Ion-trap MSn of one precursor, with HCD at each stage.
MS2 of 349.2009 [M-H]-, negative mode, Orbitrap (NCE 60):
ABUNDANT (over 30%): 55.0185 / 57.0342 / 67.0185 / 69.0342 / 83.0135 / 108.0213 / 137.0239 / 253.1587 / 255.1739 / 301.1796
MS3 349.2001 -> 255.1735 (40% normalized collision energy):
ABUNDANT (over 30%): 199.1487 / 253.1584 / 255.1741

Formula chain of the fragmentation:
C20H29O5- -(C2H6O4)-> C18H23O-
1. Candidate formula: C20H30O5
2. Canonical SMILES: C=C1CCC2C(C)(CO)C(O)CCC2(C)C1CC(O)C1=CCOC1=O
